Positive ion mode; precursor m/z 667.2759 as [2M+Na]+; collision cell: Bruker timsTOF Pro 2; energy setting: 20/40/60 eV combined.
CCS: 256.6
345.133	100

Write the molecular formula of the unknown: C18H18N4O2. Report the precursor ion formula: C36H36N8NaO4+. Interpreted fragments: 345.133 C18H18N4NaO2+.
